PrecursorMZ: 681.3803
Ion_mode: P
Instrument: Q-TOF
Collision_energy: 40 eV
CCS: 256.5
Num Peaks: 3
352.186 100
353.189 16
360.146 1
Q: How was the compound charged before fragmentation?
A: [2M+Na]+
Q: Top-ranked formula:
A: C16H23N7O
